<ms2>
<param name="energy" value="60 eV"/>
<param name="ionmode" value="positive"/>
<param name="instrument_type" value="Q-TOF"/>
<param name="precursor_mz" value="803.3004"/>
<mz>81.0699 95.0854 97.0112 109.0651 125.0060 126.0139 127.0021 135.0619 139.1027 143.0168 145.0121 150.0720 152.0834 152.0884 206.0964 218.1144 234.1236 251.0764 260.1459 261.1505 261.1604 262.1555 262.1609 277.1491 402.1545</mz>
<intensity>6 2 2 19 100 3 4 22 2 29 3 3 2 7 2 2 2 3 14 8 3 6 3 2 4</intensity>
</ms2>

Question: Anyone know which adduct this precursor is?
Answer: [2M+H]+
Question: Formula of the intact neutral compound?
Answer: C22H24FNO3S
Question: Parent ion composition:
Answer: C44H49F2N2O6S2+
Question: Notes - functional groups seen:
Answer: amide, sulfone, benzene ring, aryl fluoride
Question: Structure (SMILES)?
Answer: C1(c2cccc(F)c2)CC1NC(=O)C1(S(=O)(=O)c2ccccc2)CCCCC1
Question: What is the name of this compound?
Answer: 1-(benzenesulfonyl)-N-[(1R,2S)-2-(3-fluorophenyl)cyclopropyl]cyclohexane-1-carboxamide
